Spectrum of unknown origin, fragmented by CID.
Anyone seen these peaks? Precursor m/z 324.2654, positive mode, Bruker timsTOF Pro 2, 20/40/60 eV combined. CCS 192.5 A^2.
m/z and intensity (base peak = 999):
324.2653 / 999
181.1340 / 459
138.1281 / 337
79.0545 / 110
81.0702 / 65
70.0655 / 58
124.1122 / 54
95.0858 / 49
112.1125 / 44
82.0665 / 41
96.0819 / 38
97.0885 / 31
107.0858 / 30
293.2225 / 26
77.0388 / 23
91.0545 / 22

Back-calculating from [M+H]+, 324.2654 - 1.0073 yields a neutral mass of 323.2581 Da.
10 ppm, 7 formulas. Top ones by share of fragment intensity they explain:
C11H33N9S +0.5 ppm, 10%
C18H33N3O2 +2.6 ppm, 94%
C23H33N -9.8 ppm, 59%
Discriminating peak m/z 181.1340: C18H33N3O2 explains as C10H17N2O+; C23H33N has no candidate.
Chosen: C18H33N3O2. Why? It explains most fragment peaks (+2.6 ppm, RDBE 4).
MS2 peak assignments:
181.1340 C10H17N2O+, loss of C8H17NO
138.1281 C9H16N+, loss of C9H18N2O2
124.1122 C8H14N+, loss of C10H20N2O2
112.1125 C7H14N+, loss of C11H20N2O2
95.0858 C7H11+, loss of C11H23N3O2
82.0665 C5H8N+, loss of C13H26N2O2
81.0702 C6H9+, loss of C12H25N3O2
79.0545 C6H7+, loss of C12H27N3O2
70.0655 C4H8N+, loss of C14H26N2O2
Answer: C18H33N3O2, COC1(C)CC(NC(=O)NC2CC3CCCC(C2)N3C)C1(C)C
